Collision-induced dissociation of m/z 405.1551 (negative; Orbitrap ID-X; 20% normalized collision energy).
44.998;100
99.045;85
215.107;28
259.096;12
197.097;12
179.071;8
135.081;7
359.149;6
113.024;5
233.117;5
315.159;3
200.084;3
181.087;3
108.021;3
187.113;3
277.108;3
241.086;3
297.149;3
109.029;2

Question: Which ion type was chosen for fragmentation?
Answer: [M+HCOO]-
Question: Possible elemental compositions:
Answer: C20H24O6 (-1.1 ppm), C15H25ClN4O4 (+1.3 ppm), C12H27F2N4O2PS (+2.4 ppm); 38 CHNOPSFCl formulas within 5 ppm
Question: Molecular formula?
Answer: C20H24O6
Question: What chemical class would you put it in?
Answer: Prenol lipids / Terpene lactones
Question: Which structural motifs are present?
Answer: ester, lactone, ketone, alcohol
Question: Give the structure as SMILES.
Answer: C=C1C(=O)OC2C(OC(=O)C(C)=CC)C(C)=CC(=O)C=C(C)CC(O)C12
